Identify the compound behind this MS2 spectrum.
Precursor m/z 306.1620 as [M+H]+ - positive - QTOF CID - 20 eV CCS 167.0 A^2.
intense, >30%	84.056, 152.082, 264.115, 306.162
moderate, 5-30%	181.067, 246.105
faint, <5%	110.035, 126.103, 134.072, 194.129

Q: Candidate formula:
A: C16H20FN3O2
Q: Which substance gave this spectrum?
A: N-(2-cyano-2-methylethyl)-2-(3-fluorophenyl)-2-(morpholin-4-yl)acetamide
Q: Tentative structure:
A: CC(C#N)CNC(=O)C(c1cccc(F)c1)N1CCOCC1
